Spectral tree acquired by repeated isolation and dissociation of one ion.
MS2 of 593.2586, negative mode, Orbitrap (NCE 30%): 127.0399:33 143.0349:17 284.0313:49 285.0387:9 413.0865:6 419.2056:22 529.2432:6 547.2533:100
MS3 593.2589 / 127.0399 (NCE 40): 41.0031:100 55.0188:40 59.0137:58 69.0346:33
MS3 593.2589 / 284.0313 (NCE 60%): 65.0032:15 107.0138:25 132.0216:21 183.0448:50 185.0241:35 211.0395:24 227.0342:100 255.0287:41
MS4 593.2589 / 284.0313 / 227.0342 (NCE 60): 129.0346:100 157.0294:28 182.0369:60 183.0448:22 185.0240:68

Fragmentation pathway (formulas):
C30H41O12-, minus C24H34O9 gives C6H7O3-
1. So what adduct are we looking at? [M+HCOO]-
2. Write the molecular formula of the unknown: C29H40O10
3. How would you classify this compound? Lipids and lipid-like molecules > Steroids and steroid derivatives > Steroid lactones
4. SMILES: CC1CC(O)C2(O)OC3CC4(C=O)C(CCC5C4CCC4(C)C(O)(C6=CC(=O)OC6)CCC54O)CC3OC2O1
